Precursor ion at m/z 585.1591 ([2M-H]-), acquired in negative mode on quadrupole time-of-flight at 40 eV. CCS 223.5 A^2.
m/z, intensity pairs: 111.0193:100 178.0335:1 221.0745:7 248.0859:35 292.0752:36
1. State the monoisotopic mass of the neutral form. 293.0834
2. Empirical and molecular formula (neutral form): C13H15N3O3S
3. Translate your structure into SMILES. CCc1ccc(C(=O)NCCn2cnc(C(=O)O)c2)s1
